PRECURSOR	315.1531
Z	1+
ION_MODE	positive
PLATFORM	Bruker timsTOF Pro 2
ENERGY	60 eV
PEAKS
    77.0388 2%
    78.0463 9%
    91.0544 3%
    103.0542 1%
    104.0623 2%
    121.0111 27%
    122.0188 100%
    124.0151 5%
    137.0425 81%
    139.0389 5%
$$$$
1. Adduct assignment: [M+H]+
2. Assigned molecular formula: C18H22N2OS
3. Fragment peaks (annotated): 137.0425 C8H9S+; 122.0188 C7H6S+; 121.0111 C7H5S+; 91.0544 C7H7+; 78.0463 C6H6+
4. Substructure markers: 91.0544 = benzyl/tropylium
5. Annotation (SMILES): C(N)C(C(=O)N(C)Cc1ccc(SC)cc1)c1ccccc1
